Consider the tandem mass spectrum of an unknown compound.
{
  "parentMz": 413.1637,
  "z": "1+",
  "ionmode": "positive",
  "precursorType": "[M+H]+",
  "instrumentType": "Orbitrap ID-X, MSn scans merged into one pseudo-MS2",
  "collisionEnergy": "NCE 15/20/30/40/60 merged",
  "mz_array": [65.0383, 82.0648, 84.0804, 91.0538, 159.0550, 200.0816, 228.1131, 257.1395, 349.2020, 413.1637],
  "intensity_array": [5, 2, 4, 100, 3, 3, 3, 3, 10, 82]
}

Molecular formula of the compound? C21H24N4O3S. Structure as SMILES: O=c1c2ccccc2nc(N2CCC(N(C)S(=O)(=O)Cc3ccccc3)C2)n1C.
